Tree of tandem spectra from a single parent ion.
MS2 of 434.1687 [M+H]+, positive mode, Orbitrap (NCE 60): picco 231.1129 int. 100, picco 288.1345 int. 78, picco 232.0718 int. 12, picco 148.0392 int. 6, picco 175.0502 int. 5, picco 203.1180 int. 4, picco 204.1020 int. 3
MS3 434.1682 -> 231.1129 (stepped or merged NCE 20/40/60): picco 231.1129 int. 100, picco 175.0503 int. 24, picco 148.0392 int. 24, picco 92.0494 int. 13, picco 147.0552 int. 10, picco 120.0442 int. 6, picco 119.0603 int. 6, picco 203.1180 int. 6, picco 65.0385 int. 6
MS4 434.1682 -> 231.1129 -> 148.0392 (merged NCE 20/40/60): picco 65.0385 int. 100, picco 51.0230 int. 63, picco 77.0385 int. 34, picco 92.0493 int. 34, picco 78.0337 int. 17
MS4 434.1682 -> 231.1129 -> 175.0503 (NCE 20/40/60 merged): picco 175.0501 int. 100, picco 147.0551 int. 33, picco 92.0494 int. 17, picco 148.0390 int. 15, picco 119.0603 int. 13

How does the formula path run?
C22H23F3N3O3+ -(C9H8F3NO)-> C13H15N2O2+ -(C4H8)-> C9H7N2O2+
Q: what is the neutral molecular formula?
C22H22F3N3O3
Structure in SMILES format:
Cn1c2c(c(=O)n(C)c1=O)C(c1ccc(C(F)(F)F)cc1)C1=C(CC(C)(C)CC1=O)N2
